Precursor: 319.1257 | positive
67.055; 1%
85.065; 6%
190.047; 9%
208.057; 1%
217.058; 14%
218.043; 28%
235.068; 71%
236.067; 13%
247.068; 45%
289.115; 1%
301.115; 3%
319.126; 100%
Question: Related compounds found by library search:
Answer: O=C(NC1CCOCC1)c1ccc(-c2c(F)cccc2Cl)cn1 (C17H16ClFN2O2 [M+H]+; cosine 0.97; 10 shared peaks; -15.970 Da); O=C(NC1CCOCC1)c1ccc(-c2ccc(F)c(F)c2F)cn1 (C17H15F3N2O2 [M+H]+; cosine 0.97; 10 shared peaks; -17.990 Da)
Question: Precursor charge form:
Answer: [M+H]+
Question: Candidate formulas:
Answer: C17H16F2N2O2 (+1.4 ppm), C9H23N2O8P (-2.4 ppm), C7H23ClN8S2 (+2.7 ppm), C15H21F2O3P (-3.8 ppm), C10H19N6O4P (-6.7 ppm); 56 CHNOPSFCl formulas within 10 ppm
Question: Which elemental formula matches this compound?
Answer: C17H16F2N2O2
Question: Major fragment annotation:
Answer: 247.068 C13H9F2N2O+, 235.068 C12H9F2N2O+, 218.043 C12H6F2NO+
Question: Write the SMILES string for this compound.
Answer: O=C(NC1CCOCC1)c1ccc(-c2cc(F)ccc2F)cn1
Question: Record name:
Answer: 5-(2,5-difluorophenyl)-N-(oxan-4-yl)pyridine-2-carboxamide
Question: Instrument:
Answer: Bruker timsTOF Pro 2
Question: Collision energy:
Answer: 20 eV
Question: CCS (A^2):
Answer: 179.5
